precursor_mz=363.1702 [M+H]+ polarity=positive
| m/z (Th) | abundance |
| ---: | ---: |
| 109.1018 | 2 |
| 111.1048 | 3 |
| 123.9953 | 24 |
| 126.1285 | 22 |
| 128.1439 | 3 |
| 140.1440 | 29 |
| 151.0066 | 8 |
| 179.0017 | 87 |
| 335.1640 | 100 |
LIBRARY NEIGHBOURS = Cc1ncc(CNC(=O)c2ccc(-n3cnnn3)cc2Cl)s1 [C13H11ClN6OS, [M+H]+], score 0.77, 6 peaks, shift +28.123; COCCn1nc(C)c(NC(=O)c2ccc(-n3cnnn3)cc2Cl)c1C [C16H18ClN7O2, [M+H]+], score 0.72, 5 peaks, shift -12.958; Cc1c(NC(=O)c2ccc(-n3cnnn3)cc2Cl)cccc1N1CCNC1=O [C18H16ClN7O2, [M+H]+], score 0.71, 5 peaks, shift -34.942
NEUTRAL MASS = 362.1622
FORMULA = C17H23ClN6O
PRECURSOR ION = C17H24ClN6O+
FRAGMENTS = 140.1440 C9H18N+, 128.1439 C8H18N+, 126.1285 C8H16N+, 123.9953 C6H3ClN+
SMILES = CN1CCCC(C)(C)C1CNC(=O)c1ccc(-n2cnnn2)cc1Cl
INSTRUMENT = Bruker timsTOF Pro 2
COLLISION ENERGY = stepped 20/40/60 eV
CCS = 191.7
